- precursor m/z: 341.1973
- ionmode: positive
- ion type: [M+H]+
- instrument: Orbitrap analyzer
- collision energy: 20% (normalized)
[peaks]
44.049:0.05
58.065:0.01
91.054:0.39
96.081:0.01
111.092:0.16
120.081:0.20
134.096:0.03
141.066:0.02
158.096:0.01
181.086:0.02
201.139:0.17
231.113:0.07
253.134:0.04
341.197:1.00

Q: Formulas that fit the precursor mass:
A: C19H24N4O2 (+0.3 ppm), C11H26ClFN8O (-0.6 ppm), C9H22F2N10O2 (+1.5 ppm), C14H24F4N4O (+4.1 ppm); 19 CHNOPSFCl formulas within 5 ppm
Q: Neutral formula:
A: C19H24N4O2
Q: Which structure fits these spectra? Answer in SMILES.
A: Cn1c(N2CC3CN(Cc4ccccc4)CC3C2)cc(=O)n(C)c1=O
